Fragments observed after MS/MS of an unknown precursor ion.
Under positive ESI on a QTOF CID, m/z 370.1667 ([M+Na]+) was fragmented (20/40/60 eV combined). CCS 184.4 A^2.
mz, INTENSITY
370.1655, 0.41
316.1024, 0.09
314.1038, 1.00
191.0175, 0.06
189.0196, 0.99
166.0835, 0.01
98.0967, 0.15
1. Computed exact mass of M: 347.1766
2. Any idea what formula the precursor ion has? C16H29NNaO5S+
3. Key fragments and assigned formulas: 314.1038 C12H21NNaO5S+; 98.0967 C6H12N+
4. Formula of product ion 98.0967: C6H12N+
5. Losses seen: C4H8 (butene) to 314.1038
6. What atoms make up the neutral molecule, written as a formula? C16H29NO5S
7. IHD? 3
8. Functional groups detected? ester; amide; piperidine
9. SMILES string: CC1CCCC(C(=O)OC(C)(C)C)N1C(=O)CS(=O)(=O)C(C)C
